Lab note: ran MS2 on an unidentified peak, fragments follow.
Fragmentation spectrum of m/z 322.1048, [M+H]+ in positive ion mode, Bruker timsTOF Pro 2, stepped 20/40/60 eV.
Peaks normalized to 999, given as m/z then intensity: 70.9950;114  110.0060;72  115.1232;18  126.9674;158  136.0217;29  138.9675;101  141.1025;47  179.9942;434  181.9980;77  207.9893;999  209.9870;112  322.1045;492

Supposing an [M+H]+ ion, M works out to 322.1048 - 1.0073 = 321.0975 Da.
Considering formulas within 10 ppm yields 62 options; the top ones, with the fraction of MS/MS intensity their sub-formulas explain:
C8H16F4N5O2P -0.8 ppm, 73%
C11H16FN3O7 +0.9 ppm, 85%
C9H18F3N3O4S +1.6 ppm, 79%
C15H19N3OS2 +1.8 ppm, 91%
Second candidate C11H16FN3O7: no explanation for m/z 110.0060. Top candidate C15H19N3OS2: C5H4NS+.
Fragment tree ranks C15H19N3OS2 first (+1.8 ppm, RDBE 8).
Major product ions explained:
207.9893 C9H6NOS2+, loss of C6H14N2
181.9980 C7H6N2S2+, loss of C8H14NO
179.9942 C8H6NS2+, loss of C7H14N2O
141.1025 C7H13N2O+, loss of C8H7NS2
110.0060 C5H4NS+, loss of C10H16N2OS
Product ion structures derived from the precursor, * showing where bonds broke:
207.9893 *C(=O)c1sc(-c2ccsc2)nc1C
179.9942 *c1sc(-c2ccsc2)nc1C
141.1025 *C(=O)N1CCN(C)CC1C
ID: Cc1nc(-c2ccsc2)sc1C(=O)N1CCN(C)CC1C  FORMULA: C15H19N3OS2
